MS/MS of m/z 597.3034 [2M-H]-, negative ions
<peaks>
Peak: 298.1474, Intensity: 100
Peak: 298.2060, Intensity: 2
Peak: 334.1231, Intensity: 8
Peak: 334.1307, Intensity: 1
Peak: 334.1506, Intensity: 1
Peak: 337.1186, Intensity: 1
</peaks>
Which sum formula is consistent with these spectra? C13H19F2N5O
Formula, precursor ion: C26H37F4N10O2-
MS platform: Bruker timsTOF Pro 2
Collision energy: 20 eV
